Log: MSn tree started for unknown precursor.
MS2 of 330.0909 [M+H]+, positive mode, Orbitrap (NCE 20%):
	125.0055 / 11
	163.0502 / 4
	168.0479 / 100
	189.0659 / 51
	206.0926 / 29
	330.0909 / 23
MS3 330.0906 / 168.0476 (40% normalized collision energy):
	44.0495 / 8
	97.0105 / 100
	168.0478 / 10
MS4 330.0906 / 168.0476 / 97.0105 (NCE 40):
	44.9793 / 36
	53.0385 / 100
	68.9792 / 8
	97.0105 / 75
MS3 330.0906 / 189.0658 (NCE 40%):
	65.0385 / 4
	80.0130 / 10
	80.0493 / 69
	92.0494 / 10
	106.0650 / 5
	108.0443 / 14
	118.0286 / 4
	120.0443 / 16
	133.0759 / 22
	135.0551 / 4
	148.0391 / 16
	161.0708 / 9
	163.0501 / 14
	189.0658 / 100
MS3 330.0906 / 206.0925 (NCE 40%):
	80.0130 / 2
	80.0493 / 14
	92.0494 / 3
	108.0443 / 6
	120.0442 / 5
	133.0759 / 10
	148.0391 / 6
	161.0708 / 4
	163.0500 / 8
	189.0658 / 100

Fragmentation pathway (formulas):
C16H16N3O3S+, minus C8H6N2O2 gives C8H10NOS+, minus C3H5NO gives C5H5S+
C16H16N3O3S+, minus C6H7NOS gives C10H9N2O2+
C16H16N3O3S+, minus C6H4OS gives C10H12N3O2+
Q: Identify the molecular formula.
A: C16H15N3O3S
Q: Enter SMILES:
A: O=C(Cc1cccs1)NCCn1nc(-c2ccco2)ccc1=O
